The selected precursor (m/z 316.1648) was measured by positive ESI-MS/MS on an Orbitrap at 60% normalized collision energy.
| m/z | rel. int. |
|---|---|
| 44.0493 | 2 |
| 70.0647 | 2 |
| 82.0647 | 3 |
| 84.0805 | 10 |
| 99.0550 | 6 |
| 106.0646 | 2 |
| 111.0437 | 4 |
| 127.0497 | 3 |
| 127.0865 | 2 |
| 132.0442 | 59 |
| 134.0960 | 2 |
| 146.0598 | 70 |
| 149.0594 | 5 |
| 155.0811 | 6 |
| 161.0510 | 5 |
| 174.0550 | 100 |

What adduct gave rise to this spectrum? [M+H]+
What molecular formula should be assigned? C17H21N3O3
Structure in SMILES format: C1CCC(C(=O)NC)N(C(=O)CCc2nc3ccccc3o2)C1
